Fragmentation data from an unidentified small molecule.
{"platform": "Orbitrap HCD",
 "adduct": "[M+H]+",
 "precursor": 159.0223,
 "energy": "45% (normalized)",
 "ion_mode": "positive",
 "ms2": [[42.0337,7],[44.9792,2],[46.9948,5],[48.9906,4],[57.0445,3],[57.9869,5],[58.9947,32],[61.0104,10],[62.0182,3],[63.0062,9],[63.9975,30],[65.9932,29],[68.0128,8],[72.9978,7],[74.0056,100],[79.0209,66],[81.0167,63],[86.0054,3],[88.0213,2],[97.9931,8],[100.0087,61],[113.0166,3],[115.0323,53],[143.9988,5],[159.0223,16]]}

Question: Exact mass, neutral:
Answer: 158.0150
Question: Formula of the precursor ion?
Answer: C5H7N2O2S+
Question: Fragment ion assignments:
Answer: 143.9988 C4H4N2O2S+, 115.0323 C4H7N2S+, 113.0166 C4H5N2S+, 100.0087 C3H4N2S+, 97.9931 C3H2N2S+
Question: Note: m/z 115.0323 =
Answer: C4H7N2S+
Question: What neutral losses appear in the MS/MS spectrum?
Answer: CH3 (a methyl radical) to 143.9988; CO2 (carbon dioxide) to 115.0323; CH2O2 (formic acid (or H2O + CO)) to 113.0166
Question: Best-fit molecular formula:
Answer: C5H6N2O2S
Question: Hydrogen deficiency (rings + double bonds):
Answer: 4
Question: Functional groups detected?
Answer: carboxylic acid; aniline nitrogen; thiazole
Question: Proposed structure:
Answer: CNc1ncc(C(=O)O)s1
